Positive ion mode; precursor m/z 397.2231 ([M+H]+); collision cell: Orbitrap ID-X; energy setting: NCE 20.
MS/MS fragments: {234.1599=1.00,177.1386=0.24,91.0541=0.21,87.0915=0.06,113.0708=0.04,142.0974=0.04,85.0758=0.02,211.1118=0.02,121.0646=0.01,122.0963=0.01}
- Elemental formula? C22H28N4O3
- Canonical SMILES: c1ccccc1CN(C)C(=O)N1CCN(C(=O)NCc2cccc(OC)c2)CC1
